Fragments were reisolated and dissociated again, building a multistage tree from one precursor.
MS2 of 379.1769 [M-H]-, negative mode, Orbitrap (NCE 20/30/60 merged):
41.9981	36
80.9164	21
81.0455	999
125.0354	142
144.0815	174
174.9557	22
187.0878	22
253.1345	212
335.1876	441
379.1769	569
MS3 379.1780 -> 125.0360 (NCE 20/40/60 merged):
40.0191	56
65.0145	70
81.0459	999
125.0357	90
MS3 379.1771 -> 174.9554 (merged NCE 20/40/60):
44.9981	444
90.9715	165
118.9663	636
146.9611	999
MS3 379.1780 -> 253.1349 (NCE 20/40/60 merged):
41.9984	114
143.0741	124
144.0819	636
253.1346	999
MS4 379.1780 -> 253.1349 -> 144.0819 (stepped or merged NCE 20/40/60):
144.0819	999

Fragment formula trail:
C21H23N4O3- -(C16H18N2O)-> C5H5N2O2-
C21H23N4O3- -(C5H6N2O2)-> C16H17N2O- -(C6H7NO)-> C10H10N-
{"formula": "C21H24N4O3", "smiles": "Cc1cc(C)c2cc(C(=O)N3CCC(n4ncc(C(=O)O)c4C)CC3)[nH]c2c1"}
